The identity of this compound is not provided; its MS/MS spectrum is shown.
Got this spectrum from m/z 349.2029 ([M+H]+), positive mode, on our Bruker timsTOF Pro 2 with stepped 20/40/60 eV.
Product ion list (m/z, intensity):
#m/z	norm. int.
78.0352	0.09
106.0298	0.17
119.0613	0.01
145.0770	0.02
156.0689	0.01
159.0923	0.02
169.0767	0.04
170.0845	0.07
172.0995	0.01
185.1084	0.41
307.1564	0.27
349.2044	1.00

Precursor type [M+H]+; M(neutral) = 349.2029 - 1.0073 = 348.1956 Da.
With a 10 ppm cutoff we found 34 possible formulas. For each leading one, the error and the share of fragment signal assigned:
C18H25FN4O2 -1.5 ppm, 59%
C21H24N4O +1.8 ppm, 75%
C9H27F2N8O2P -1.8 ppm, 69%
C19H29N2O2P -3.0 ppm, 66%
C20H29ClN2O -3.5 ppm, 62%
The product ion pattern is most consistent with C21H24N4O (mass error +1.8 ppm, RDBE 12).
Subformula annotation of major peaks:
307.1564 C18H19N4O+, loss of propene (C3H6)
185.1084 C12H13N2+, loss of C9H12N2O
170.0845 C11H10N2+, loss of C10H15N2O
169.0767 C11H9N2+, loss of C10H16N2O
106.0298 C6H4NO+, loss of C15H21N3
78.0352 C5H4N+, loss of C16H21N3O
Portions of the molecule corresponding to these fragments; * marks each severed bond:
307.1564 *n1c(C2CCCN(C(=O)c3cccnc3)C2)nc2ccccc21
170.0845 *C(*)c1nc2ccccc2n1C(C)C
169.0767 *C(*)c1nc2ccccc2n1C(C)C
106.0298 *C(=O)c1cccnc1
Annotation: CC(C)n1c(C2CCCN(C(=O)c3cccnc3)C2)nc2ccccc21, C21H24N4O
